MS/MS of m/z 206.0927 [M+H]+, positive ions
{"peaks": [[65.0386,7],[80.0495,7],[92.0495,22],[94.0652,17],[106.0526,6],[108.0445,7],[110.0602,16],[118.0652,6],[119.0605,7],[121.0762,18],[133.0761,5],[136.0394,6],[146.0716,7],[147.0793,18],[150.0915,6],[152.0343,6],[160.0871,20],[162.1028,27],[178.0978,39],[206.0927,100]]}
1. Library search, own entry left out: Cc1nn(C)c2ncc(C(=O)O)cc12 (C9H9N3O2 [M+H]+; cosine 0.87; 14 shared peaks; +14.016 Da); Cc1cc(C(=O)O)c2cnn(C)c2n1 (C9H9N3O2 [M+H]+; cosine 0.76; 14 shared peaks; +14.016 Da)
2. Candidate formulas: C10H11N3O2 (+1.4 ppm), C7H12FN3O3 (-4.1 ppm)
3. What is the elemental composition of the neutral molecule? C10H11N3O2
4. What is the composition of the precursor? C10H12N3O2+
5. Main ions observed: 178.0978 C9H12N3O+; 162.1028 C9H12N3+; 160.0871 C9H10N3+; 147.0793 C8H9N3+; 146.0716 C8H8N3+
6. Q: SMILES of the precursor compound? Cc1cc(C(=O)O)c2c(C)nn(C)c2n1
7. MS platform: Orbitrap ID-X
8. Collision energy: NCE 45
